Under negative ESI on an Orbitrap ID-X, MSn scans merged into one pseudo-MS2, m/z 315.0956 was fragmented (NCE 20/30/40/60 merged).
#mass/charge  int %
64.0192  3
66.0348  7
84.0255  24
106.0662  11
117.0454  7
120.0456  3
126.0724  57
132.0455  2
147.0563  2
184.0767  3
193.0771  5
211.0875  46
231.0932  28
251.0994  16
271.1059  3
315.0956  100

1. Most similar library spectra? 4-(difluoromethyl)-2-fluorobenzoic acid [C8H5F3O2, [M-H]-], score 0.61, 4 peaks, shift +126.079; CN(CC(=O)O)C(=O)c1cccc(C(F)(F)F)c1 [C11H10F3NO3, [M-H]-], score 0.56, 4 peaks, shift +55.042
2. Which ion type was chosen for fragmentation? [M-H]-
3. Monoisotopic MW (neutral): 316.1035
4. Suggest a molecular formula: C14H15F3N2O3
5. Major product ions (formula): 231.0932 C13H12FN2O-, 211.0875 C13H11N2O-, 126.0724 C7H9FN-
6. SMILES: CC1(C)C(C(F)(F)F)CCN1C(=O)c1ccnc(C(=O)O)c1
